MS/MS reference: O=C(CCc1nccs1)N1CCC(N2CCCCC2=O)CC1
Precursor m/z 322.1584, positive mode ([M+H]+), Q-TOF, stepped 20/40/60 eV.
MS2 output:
W, ≤ 5 %: 183.1497 [C10H19N2O+]
M, 5–30 %: 98.0063 [C4H4NS+], 112.0220 [C5H6NS+], 322.1588 [C16H24N3O2S+]
S, > 30 %: 140.0171 [C6H6NOS+]
Ion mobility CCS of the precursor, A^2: 170.7
